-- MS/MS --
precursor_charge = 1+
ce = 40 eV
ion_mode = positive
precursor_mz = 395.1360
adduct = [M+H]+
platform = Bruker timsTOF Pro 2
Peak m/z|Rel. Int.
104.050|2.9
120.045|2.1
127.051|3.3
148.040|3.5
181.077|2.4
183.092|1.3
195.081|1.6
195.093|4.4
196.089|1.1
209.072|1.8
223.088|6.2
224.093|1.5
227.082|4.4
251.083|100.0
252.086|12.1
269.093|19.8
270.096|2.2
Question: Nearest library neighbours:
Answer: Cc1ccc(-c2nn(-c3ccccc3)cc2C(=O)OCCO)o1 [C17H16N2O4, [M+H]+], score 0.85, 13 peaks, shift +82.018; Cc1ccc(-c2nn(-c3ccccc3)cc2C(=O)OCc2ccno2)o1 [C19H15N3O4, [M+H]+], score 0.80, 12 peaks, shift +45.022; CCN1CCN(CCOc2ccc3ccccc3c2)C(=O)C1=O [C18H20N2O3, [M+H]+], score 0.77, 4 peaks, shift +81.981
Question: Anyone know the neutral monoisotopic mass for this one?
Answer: 394.1277
Question: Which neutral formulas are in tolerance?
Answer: C20H18N4O5 (+2.5 ppm), C12H23ClN8O3S (-3.8 ppm), C15H24FN2O7P (-4.5 ppm), C17H24F2O6S (+6.5 ppm), C14H23FN4O6S (-8.9 ppm); 163 CHNOPSFCl formulas within 10 ppm
Question: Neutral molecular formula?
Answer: C20H18N4O5
Question: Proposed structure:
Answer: Cc1ccc(-c2nn(-c3ccccc3)cc2C(=O)OCC(=O)N2CCNC2=O)o1
